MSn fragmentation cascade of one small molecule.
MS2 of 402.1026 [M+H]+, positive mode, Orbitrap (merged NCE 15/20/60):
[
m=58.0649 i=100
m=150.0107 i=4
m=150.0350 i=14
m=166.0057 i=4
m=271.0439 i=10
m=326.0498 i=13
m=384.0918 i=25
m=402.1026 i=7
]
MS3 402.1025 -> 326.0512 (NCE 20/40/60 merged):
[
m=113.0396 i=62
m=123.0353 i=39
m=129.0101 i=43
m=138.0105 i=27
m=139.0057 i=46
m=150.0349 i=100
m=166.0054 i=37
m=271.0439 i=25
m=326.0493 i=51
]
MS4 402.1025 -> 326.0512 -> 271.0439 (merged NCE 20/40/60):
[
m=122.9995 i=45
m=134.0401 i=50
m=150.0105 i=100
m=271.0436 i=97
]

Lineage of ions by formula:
C20H18ClFN3O3+ -(C3H8O2)-> C17H10ClFN3O+ -(C2HNO)-> C15H9ClFN2+
Formula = C20H17ClFN3O3
Smiles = CC(CO)NC(=O)c1cc(-c2ccc(Cl)cc2)nn(-c2cccc(F)c2)c1=O
